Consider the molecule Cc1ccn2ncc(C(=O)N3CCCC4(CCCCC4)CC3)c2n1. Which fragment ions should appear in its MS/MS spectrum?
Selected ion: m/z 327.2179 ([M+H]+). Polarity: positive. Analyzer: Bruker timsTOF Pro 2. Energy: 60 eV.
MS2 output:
#mz|norm. int.|label
78.0348|4|C5H4N+
105.0456|17|
132.0564|21|C7H6N3+
160.0512|100|C8H6N3O+
CCS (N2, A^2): 180.6
